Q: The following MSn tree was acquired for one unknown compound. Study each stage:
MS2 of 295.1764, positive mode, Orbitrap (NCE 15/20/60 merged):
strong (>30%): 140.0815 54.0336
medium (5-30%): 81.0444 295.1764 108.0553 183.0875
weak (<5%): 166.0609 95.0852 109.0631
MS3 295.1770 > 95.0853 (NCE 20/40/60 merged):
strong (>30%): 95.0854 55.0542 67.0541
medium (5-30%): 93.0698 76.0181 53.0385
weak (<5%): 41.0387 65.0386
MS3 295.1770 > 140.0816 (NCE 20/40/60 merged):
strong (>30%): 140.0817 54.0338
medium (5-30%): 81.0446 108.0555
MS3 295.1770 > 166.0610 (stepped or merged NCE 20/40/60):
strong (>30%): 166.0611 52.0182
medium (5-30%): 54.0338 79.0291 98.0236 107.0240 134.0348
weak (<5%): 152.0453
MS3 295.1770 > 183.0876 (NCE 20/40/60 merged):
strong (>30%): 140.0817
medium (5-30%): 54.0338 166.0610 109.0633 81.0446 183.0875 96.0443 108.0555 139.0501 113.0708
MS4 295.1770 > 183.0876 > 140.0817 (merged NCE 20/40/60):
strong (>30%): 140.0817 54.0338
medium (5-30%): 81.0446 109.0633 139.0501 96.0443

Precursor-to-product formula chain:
C14H23N4O3+ -(C7H12N4O3)-> C7H11+
C14H23N4O3+ -(C8H13NO2)-> C6H10N3O+
C14H23N4O3+ -(C7H15NO)-> C7H8N3O2+
C14H23N4O3+ -(C7H12O)-> C7H11N4O2+ -(CHNO)-> C6H10N3O+
1. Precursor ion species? [M+H]+
2. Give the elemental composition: C14H22N4O3
3. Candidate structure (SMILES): C1(C)(C)CC(NC(=O)Nc2cc(COC)ncn2)CCO1
